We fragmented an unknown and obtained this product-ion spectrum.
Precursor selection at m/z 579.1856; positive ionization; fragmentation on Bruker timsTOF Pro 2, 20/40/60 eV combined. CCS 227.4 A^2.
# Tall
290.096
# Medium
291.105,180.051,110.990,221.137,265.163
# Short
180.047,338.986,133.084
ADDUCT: [2M+H]+
FORMULA: C14H15N3O2S
SMILES: C1CC(c2noc(C3CC3)n2)N(C(=O)c2ccsc2)C1
